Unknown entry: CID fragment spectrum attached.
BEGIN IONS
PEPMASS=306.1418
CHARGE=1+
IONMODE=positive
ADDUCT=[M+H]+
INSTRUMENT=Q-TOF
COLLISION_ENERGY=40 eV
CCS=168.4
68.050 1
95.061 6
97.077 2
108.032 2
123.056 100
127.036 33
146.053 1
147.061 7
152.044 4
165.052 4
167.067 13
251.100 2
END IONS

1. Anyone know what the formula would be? C16H17F2N3O
2. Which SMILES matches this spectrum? CCc1[nH]ncc1C(=O)N1CC(Cc2ccc(F)c(F)c2)C1
3. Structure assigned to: 4-{3-[(3,4-difluorophenyl)methyl]azetidine-1-carbonyl}-5-ethyl-1H-pyrazole
